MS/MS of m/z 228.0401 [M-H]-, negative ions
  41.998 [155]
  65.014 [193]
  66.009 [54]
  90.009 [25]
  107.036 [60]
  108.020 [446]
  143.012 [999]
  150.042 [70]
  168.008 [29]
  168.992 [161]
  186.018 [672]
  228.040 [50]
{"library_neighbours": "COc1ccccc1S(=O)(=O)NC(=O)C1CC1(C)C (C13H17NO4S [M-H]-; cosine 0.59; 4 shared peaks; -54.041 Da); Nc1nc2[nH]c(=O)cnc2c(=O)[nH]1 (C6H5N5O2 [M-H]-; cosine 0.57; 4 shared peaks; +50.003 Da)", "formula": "C6H8ClN7O", "fragments": "168.992 C5H2ClN4O-, 143.012 C4H4ClN4-, 107.036 C4H3N4-, 66.009 C2N3-, 41.998 CNO-", "class": "Organoheterocyclic compounds > Diazines > Pyrazines", "groups": "guanidine; aryl chloride", "smiles": "NC(N)=NC(=O)c1nc(Cl)c(N)nc1N", "name": "Amiloride", "instrument": "Orbitrap ID-X", "collision_energy": "NCE 30"}
